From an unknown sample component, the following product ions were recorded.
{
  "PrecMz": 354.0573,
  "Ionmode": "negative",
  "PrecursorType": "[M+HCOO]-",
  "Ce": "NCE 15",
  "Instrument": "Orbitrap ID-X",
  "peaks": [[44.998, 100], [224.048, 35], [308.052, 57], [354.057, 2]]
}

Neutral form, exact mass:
309.0590
What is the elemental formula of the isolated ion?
C16H17ClNO4S-
Write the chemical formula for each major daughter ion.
308.052 C15H15ClNO2S-, 224.048 C11H11ClNO2-
Assign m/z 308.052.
C15H15ClNO2S-
So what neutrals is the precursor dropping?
CH2O2 (formic acid from the adduct) to 308.052
Formula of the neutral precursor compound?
C15H16ClNO2S
From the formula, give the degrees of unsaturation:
8
Annotated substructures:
amide, alcohol, benzene ring, thiophene, aryl chloride
Please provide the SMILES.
O=C(CCc1cccc(Cl)c1)NCC(O)c1cccs1
